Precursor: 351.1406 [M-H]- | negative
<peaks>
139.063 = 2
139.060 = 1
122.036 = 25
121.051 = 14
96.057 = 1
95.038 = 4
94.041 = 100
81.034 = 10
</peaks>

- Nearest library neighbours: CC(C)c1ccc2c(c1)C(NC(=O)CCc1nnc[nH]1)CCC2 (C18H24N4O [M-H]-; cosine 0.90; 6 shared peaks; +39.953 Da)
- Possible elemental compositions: C15H21FN6OS (-0.8 ppm), C10H24N8O2S2 (+4.3 ppm), C15H24N6S2 (-7.1 ppm), C12H25N4O6P (-9.4 ppm); 67 CHNOPSFCl formulas within 10 ppm
- State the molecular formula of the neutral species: C15H21FN6OS
- Structure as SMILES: Cc1nc(CN2CC(F)CC2CNC(=O)CCc2nnc[nH]2)cs1
- Instrument: Bruker timsTOF Pro 2
- Collision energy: 60 eV
- CCS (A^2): 182.8
